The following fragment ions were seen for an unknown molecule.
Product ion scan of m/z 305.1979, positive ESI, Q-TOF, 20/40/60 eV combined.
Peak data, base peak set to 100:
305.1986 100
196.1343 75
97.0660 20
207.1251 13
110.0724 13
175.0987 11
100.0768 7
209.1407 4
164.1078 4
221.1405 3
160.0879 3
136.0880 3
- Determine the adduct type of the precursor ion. [M+H]+
- Precursor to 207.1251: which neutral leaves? C6H10O
- Top-ranked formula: C16H24N4O2
- Substructures: methoxy; tertiary amine; pyrrolidine
- In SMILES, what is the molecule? COC1CC(c2nc(C3CC3)n[nH]2)N(CC2=CCCOC2)C1
- Library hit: 3-cyclopropyl-5-[(2S,4R)-1-[(5,6-dihydro-2H-pyran-3-yl)methyl]-4-methoxypyrrolidin-2-yl]-1H-1,2,4-triazole
